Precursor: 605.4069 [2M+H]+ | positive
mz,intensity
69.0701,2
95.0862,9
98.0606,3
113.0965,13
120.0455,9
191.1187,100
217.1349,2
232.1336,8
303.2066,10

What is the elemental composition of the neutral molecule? C18H26N2O2
Can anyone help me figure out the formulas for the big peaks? 303.2066 C18H27N2O2+; 232.1336 C14H18NO2+; 191.1187 C11H15N2O+; 120.0455 C7H6NO+; 113.0965 C7H13O+; 98.0606 C5H8NO+; 95.0862 C7H11+
State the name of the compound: N-[1-(oxan-4-yl)ethyl]-3-(pyrrolidine-1-carbonyl)aniline
Compound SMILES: CC(Nc1cccc(C(=O)N2CCCC2)c1)C1CCOCC1
Which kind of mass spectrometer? Bruker timsTOF Pro 2
Collision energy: 60 eV
Collision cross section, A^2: 248.3
